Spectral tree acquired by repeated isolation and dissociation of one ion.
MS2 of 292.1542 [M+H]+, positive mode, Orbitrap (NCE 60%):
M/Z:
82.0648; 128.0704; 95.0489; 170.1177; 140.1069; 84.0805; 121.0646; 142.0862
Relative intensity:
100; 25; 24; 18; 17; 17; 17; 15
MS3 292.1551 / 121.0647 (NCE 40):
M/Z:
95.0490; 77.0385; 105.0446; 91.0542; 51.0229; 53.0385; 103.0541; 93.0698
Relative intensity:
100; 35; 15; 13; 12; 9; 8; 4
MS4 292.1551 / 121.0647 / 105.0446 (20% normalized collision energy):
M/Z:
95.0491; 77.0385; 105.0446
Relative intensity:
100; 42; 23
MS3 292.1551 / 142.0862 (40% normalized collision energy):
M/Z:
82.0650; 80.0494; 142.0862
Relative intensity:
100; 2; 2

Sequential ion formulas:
C16H22NO4+, minus C8H13NO3 gives C8H9O+
C16H22NO4+, minus C9H10O2 gives C7H12NO2+
1. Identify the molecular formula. C16H21NO4
2. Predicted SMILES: CC(Oc1ccccc1)C(=O)N1CCC(CC(=O)O)CC1
